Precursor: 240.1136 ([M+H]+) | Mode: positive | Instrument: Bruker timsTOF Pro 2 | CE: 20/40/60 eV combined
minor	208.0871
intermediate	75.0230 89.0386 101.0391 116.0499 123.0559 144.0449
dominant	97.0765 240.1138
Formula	C14H13N3O
Smiles	c1(NC(=O)c2cc(C)nn2C)cccc(C#C)c1
